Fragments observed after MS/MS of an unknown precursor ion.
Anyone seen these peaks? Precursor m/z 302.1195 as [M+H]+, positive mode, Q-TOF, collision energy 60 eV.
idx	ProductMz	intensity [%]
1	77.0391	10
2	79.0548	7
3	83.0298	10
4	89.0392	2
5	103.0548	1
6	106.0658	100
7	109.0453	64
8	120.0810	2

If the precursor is [M+H]+, then M = 302.1195 - 1.0073 = 301.1122 Da.
Got 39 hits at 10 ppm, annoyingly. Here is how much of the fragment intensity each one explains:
C14H17F2NO4 -1.1 ppm, 100%
C17H16FNO3 +2.7 ppm, 100%
C15H18F3NS +3.4 ppm, 100%
C15H13F2N5 -5.6 ppm, 100%
C10H13F2N7O2 +7.8 ppm, 100%
NOTE: C17H16FNO3 and C15H13F2N5 tie on coverage -> reporting C17H16FNO3 (+2.7 ppm, RDBE 10)
Candidate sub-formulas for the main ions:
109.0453 C7H6F+, loss of C10H11NO3; fluorobenzyl
79.0548 C6H7+, loss of C11H10FNO3
77.0391 C6H5+, loss of C11H12FNO3; phenyl
Fragment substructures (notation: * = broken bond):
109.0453 *Cc1ccc(F)cc1
Pretty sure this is 3-{4-[2-(4-fluorophenyl)acetamido]phenyl}propanoic acid, C17H16FNO3, SMILES O=C(O)CCc1ccc(NC(=O)Cc2ccc(F)cc2)cc1.
